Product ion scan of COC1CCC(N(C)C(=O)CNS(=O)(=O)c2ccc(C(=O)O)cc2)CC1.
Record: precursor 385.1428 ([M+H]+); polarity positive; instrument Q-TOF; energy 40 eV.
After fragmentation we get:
* 79.055 : 318
* 81.071 : 999
* 112.114 : 66
* 121.029 : 288
* 149.035 : 207
* 168.997 : 382
* 184.991 : 208
* 198.022 : 135
